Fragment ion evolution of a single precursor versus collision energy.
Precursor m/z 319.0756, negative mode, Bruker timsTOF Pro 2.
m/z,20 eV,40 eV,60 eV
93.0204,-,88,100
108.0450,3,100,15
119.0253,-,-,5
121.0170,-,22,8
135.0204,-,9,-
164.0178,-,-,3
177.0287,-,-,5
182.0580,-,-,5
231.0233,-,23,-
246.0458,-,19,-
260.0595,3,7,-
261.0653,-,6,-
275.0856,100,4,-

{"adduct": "[M-H]-", "formula": "C15H16N2O4S", "smiles": "CCC(NC(=O)c1cc(OC)cc(C(=O)O)n1)c1cccs1"}
